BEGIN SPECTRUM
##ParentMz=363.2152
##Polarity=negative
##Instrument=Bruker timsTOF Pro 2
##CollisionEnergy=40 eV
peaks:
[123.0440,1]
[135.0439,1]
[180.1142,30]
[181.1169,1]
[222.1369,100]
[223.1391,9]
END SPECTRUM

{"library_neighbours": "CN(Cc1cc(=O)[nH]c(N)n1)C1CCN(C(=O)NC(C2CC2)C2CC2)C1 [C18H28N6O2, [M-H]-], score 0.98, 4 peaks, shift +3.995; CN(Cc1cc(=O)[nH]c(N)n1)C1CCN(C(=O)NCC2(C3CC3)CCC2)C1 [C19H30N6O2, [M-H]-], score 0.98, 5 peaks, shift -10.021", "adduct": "[M-H]-", "neutral_mass": "364.2223", "candidate_formulas": "C19H31F3O3 (-0.1 ppm), C17H28N6O3 (+0.5 ppm), C16H33ClN4O3 (-4.5 ppm), C19H34F2O2S (-6.3 ppm); 32 CHNOPSFCl formulas within 10 ppm", "formula": "C17H28N6O3", "fragments": "222.1369 C10H16N5O-; 180.1142 C9H14N3O-", "smiles": "c1c(CN(C)C2CCN(C(=O)NCC3CCCCO3)C2)nc(N)[nH]c1=O"}
